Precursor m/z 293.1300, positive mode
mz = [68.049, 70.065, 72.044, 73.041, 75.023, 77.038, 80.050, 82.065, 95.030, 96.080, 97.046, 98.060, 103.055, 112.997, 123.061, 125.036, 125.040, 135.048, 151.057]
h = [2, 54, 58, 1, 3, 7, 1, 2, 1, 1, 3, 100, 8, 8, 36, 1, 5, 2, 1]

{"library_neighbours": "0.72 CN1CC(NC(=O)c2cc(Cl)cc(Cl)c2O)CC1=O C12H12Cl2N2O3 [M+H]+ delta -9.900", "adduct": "[M+H]+", "formula": "C15H17FN2O3", "precursor_ion": "C15H18FN2O3+", "fragments": "123.061 C8H8F+; 98.060 C5H8NO+; 77.038 C6H5+; 72.044 C3H6NO+; 70.065 C4H8N+", "diagnostic_ions": "77.038 = phenyl", "groups": "amide; lactam; benzene ring; aryl fluoride", "smiles": "O=C1CCCC(C(=O)N2CCOc3cccc(F)c3C2)N1", "instrument": "Bruker timsTOF Pro 2", "collision_energy": "60 eV", "ccs": "165.9"}
